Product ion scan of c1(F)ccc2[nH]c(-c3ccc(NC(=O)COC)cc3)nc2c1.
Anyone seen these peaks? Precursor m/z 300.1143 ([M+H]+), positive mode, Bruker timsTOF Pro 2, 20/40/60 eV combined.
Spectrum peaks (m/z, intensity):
83.030/5,
110.041/7,
200.075/7,
211.068/9 = C13H8FN2+,
212.075/29 = C13H9FN2+,
228.094/6 = C13H11FN3+,
240.095/74 = C14H11FN3+,
300.115/100 = C16H15FN3O2+
CCS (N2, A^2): 174.1
